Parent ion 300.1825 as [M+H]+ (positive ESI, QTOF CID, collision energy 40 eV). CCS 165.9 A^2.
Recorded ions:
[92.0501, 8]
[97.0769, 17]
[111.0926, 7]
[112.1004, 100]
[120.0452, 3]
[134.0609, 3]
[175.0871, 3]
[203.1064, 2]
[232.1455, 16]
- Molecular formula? C16H21N5O
- Can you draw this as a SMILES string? CCN1CCN(C(=O)c2ncccc2C)CC1c1ncc[nH]1
